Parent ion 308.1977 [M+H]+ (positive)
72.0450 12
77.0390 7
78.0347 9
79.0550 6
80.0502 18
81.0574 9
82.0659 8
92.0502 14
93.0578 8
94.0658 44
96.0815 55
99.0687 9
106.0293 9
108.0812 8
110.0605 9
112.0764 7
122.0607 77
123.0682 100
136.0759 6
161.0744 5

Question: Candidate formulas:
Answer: C13H26FN3O4 (-1.0 ppm), C16H25N3O3 (+2.7 ppm), C15H30ClNO3 (-3.2 ppm), C14H27F2N3S (+3.4 ppm), C11H23F2N7O (-9.1 ppm); 14 CHNOPSFCl formulas within 10 ppm
Question: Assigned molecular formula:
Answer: C16H25N3O3
Question: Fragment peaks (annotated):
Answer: 123.0682 C7H9NO+, 122.0607 C7H8NO+, 96.0815 C6H10N+, 94.0658 C6H8N+, 80.0502 C5H6N+
Question: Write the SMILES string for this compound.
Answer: COc1ccnc(CN2CCCC(O)(CC(=O)N(C)C)C2)c1
Question: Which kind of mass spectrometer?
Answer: Bruker timsTOF Pro 2
Question: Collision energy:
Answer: 60 eV
Question: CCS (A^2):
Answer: 173.1
